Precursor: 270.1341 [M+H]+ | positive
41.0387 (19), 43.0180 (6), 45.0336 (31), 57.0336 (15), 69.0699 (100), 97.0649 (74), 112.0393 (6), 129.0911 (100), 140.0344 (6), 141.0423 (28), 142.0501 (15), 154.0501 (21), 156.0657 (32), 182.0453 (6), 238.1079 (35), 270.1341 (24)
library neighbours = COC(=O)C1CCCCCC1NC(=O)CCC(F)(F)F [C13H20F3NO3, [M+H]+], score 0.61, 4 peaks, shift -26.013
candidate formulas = C14H23NS2 (-1.4 ppm), C9H15F4N5 (+1.7 ppm), C13H19NO5 (+1.9 ppm), C11H21F2NO2S (+2.7 ppm); 7 CHNOPSFCl formulas within 5 ppm
formula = C13H19NO5
fragments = 238.1079 C12H16NO4+, 156.0657 C7H10NO3+, 154.0501 C7H8NO3+, 141.0423 C6H7NO3+, 129.0911 C7H13O2+, 97.0649 C6H9O+, 69.0699 C5H9+, 45.0336 C2H5O+
class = Organoheterocyclic compounds > Pyridines and derivatives > Hydropyridines
smiles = C1(C(O)(CC(C)C)OC)Oc2cc(C)[nH]c(=O)c2O1
instrument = Orbitrap ID-X
collision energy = stepped or merged NCE 15/20/30/60
